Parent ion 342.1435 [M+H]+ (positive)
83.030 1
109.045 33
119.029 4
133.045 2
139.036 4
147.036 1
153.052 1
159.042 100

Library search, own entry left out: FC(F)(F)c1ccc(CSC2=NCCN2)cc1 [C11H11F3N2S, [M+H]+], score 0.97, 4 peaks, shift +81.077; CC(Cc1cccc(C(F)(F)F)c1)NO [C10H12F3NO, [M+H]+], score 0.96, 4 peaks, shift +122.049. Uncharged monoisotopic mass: 341.1351. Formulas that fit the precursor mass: C19H20FN3S (+0.1 ppm), C16H18F3N3O2 (+3.3 ppm), C13H22ClF6N (+5.1 ppm); 56 CHNOPSFCl formulas within 10 ppm. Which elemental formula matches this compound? C16H18F3N3O2. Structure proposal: CCC(Cc1ccc(C(F)(F)F)cc1)C(=O)NC(C)c1ncon1. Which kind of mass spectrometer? Bruker timsTOF Pro 2. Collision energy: 60 eV. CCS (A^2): 169.7.
